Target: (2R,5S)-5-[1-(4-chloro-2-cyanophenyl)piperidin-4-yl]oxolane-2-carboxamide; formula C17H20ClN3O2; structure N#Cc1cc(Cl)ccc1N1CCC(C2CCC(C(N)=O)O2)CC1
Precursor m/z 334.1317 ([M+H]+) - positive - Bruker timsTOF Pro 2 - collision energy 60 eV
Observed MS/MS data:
- over 30%: 165.022 [C8H6ClN2+] 138.011 [C7H5ClN+] 163.007 [C8H4ClN2+]
- 5 to 30%: 91.055 [C7H7+] 79.054 [C6H7+] 77.039 [C6H5+] 111.000 [C6H4Cl+] 81.070 [C6H9+] 202.042 [C12H9ClN+] 193.089 [C14H11N+] 167.074 [C12H9N+] 180.081 [C13H10N+] 102.034 [C7H4N+] 179.038 [C9H8ClN2+] 107.086 [C8H11+] 228.056 181.083
